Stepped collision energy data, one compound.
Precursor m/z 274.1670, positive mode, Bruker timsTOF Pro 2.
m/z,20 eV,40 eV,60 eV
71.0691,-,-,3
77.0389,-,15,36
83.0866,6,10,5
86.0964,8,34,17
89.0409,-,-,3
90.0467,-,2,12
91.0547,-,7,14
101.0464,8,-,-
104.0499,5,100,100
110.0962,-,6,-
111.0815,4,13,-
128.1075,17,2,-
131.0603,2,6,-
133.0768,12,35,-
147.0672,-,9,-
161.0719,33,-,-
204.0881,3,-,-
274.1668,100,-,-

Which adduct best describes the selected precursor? [M+H]+
Predicted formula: C14H19N5O
Output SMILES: CCC(C)(C)NC(=O)Cn1nnc(-c2ccccc2)n1
